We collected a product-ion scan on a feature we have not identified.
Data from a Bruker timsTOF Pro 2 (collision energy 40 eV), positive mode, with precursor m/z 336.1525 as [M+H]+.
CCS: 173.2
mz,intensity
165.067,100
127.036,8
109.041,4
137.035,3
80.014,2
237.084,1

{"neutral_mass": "335.1445", "precursor_ion": "C17H20F2N3O2+", "fragments": "165.067 C8H9N2O2+, 127.036 C7H5F2+", "formula": "C17H19F2N3O2", "rdbe": "9", "groups": "amide; benzene ring; pyrazole; aryl fluoride", "smiles": "CCN(Cc1c(F)cccc1F)C(=O)c1nn2c(c1C)OCCC2"}
